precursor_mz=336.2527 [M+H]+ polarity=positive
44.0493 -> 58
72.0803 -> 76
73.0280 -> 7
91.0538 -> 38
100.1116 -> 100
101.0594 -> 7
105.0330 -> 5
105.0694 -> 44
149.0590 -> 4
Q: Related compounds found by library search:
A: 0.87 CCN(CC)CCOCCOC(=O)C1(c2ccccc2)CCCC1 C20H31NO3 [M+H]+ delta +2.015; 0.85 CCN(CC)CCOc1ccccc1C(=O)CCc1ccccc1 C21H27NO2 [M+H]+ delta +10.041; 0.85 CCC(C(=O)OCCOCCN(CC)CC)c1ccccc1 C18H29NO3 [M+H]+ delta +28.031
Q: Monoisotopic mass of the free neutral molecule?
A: 335.2460
Q: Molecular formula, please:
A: C20H33NO3
Q: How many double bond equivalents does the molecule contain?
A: 5
Q: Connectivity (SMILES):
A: CCN(CC)CCOCCOC(=O)C(CC)(CC)c1ccccc1
Q: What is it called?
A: Oxeladin
Q: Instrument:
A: Orbitrap ID-X
Q: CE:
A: 60% (normalized)
